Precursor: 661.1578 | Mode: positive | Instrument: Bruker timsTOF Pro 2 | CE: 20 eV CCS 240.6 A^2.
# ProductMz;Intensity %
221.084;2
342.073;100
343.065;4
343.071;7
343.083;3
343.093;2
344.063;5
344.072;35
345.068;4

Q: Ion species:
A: [2M+Na]+
Q: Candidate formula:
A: C14H14ClN5O2
Q: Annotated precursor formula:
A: C28H28Cl2N10NaO4+
Q: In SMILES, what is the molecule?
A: CN(C(=O)c1c[nH]nn1)C1CCN(c2ccccc2Cl)C1=O
